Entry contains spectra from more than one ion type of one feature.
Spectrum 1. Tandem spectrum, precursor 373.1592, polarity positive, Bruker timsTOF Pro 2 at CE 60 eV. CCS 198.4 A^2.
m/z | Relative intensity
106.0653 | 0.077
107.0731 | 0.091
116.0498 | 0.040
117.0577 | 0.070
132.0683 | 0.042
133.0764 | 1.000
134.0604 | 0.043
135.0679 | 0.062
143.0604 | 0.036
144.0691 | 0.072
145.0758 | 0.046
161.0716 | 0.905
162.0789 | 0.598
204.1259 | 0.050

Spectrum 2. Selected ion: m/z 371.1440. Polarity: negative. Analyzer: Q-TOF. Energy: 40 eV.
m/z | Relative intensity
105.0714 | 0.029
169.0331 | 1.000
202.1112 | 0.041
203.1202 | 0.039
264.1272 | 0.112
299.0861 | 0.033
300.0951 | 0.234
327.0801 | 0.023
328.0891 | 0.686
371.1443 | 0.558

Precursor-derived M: 372.1519 from 373.1592 as [M+H]+; 372.1513 from 371.1440 as [M-H]-.
Formula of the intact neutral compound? C20H24N2O3S. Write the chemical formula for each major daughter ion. from the [M+H]+ precursor, 162.0789 C9H10N2O+, 161.0716 C9H9N2O+, 133.0764 C8H9N2+, 107.0731 C7H9N+, 106.0653 C7H8N+. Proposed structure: c1(NS(=O)(=O)c2ccc(C)c(C)c2)ccc2c(c1)CCC(=O)N2CCC. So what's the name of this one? 3,4-dimethyl-N-(2-oxo-1-propyl-1,2,3,4-tetrahydroquinolin-6-yl)benzene-1-sulfonamide.
